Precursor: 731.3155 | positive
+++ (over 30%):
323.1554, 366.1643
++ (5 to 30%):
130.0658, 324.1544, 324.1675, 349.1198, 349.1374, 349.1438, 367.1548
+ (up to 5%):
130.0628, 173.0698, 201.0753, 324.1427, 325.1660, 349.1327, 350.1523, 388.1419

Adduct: [2M+H]+
Formula: C21H20FN3O2
Fragments: 323.1554 C20H20FN2O+; 173.0698 C10H9N2O+
Smiles: c1cccc2c1c(C(N)=O)cn2CC(=O)N1CCC(c2cccc(F)c2)C1
Instrument: Bruker timsTOF Pro 2
Collision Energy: 40 eV
Ccs: 261.4
